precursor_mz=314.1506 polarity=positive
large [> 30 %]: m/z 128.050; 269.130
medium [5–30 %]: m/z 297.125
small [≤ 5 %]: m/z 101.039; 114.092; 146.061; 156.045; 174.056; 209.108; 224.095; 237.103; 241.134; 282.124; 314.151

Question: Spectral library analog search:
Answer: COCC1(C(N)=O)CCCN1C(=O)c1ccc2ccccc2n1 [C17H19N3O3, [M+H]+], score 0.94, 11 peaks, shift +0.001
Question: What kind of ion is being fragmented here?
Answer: [M+H]+
Question: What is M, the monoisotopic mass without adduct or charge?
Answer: 313.1426
Question: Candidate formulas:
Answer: C17H19N3O3 (+2.2 ppm), C14H26ClF2NS (-3.0 ppm), C15H16FN7 (-5.7 ppm), C13H25ClFNO4 (-7.3 ppm); 35 CHNOPSFCl formulas within 10 ppm
Question: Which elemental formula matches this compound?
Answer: C17H19N3O3
Question: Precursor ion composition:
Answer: C17H20N3O3+
Question: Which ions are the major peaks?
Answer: 297.125 C17H17N2O3+; 282.124 C16H16N3O2+; 269.130 C16H17N2O2+; 241.134 C15H17N2O+; 209.108 C14H13N2+; 156.045 C10H6NO+; 128.050 C9H6N+
Question: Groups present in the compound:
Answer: amide; methoxy; benzene ring; pyridine; pyrrolidine
Question: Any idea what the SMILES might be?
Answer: COCC1(C(N)=O)CCCN1C(=O)c1nccc2ccccc12
Question: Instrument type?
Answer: Bruker timsTOF Pro 2
Question: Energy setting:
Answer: 20/40/60 eV combined
Question: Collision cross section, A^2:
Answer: 167.5
